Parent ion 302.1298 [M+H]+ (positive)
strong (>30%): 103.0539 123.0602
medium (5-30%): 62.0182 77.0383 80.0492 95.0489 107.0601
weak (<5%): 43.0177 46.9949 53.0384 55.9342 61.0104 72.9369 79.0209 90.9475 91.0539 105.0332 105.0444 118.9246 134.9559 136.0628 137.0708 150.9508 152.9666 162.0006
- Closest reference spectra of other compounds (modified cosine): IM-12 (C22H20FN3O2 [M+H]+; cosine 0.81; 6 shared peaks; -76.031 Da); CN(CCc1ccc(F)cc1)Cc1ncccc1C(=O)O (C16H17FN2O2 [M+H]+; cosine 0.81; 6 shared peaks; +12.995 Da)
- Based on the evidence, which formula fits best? C16H16FN3O2
- Assigned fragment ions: 123.0602 C8H8F+, 107.0601 C6H7N2+, 103.0539 C8H7+
- Structure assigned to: N-[2-(4-fluorophenyl)ethyl]-5H,7H,8H-pyrano[4,3-c]pyridazine-3-carboxamide
- Predicted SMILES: O=C(NCCc1ccc(F)cc1)c1cc2c(nn1)CCOC2
- Instrument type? Orbitrap ID-X
- CE: NCE 60%
